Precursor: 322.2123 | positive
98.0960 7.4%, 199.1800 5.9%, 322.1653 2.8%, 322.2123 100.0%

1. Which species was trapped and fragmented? [M+H]+
2. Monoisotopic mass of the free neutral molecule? 321.2052
3. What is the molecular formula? C17H27N3O3
4. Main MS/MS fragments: 199.1800 C11H23N2O+; 98.0960 C6H12N+
5. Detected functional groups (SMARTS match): amide, tertiary amine, piperidine, pyrrolidine
6. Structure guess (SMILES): Cc1cc(CC(=O)N2CCC(OCCN3CCCC3)CC2)on1
7. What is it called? 2-(3-methyl-1,2-oxazol-5-yl)-1-{4-[2-(pyrrolidin-1-yl)ethoxy]piperidin-1-yl}ethan-1-one
8. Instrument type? Orbitrap ID-X
9. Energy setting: 20% (normalized)
